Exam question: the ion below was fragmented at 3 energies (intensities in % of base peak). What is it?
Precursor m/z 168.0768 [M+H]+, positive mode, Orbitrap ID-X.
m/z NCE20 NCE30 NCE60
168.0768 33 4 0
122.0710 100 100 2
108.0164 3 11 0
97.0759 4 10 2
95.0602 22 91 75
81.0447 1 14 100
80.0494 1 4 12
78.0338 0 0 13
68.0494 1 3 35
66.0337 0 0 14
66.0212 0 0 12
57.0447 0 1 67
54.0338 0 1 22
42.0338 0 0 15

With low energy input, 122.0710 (C6H8N3+) is the prominent product ion; with high energy input, 81.0447 (C4H5N2+) is.
Question: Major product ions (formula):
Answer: 122.0710 C6H8N3+; 95.0602 C5H7N2+; 81.0447 C4H5N2+; 78.0338 C5H4N+
Question: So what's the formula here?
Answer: C7H9N3O2
Question: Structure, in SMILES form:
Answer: CNc1nc(C)cc(C(=O)O)n1
